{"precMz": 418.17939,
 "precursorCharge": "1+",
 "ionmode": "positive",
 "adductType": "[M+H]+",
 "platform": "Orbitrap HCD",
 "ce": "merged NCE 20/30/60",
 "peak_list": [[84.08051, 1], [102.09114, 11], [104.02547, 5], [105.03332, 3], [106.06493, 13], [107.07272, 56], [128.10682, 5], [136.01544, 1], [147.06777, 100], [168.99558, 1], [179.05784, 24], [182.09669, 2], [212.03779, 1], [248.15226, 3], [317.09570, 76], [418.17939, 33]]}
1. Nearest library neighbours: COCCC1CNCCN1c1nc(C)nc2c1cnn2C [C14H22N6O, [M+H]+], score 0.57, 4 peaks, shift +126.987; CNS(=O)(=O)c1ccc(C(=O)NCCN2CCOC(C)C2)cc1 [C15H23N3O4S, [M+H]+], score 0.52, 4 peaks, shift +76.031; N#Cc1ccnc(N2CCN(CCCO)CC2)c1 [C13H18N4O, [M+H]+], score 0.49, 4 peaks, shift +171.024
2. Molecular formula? C21H27N3O4S
3. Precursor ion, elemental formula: C21H28N3O4S+
4. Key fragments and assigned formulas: 317.09570 C16H17N2O3S+, 147.06777 C9H9NO+, 107.07272 C7H9N+
5. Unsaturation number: 10
6. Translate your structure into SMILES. CC1CN(CCNC(=O)c2cccc(S(=O)(=O)N(C)c3ccccc3)c2)CCO1
